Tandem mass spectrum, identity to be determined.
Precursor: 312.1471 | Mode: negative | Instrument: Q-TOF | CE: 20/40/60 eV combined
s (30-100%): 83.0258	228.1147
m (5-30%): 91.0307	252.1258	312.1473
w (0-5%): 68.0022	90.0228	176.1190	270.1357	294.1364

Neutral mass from [M-H]-: 312.1471 + 1.0073 = 313.1544 Da.
How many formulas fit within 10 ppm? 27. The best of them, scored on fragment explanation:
C8H21ClFN9O +0.7 ppm, 93%
C16H19N5O2 +1.6 ppm, 100%
C13H20FN5O3 -2.0 ppm, 78%
C11H19F4N5O +5.8 ppm, 86%
C9H24N5O5P +9.2 ppm, 93%
Result: C16H19N5O2 explains the most MS/MS signal at +1.6 ppm, RDBE 10.
Proposed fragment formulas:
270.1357 C14H16N5O-, loss of C2H2O
252.1258 C14H14N5-, loss of C2H4O2
228.1147 C13H14N3O-, loss of C3H4N2O
91.0307 C5H3N2-, loss of C11H15N3O2
83.0258 C3H3N2O-, loss of C13H15N3O
The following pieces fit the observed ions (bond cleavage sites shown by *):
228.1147 *C1(NC(=O)c2cc(C#N)c[nH]2)CCCCCC1
91.0307 *c1cc(C#N)c[nH]1
83.0258 *c1noc(C)n1
Annotated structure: 4-cyano-N-[1-(5-methyl-1,2,4-oxadiazol-3-yl)cycloheptyl]-1H-pyrrole-2-carboxamide (C16H19N5O2), Cc1nc(C2(NC(=O)c3cc(C#N)c[nH]3)CCCCCC2)no1
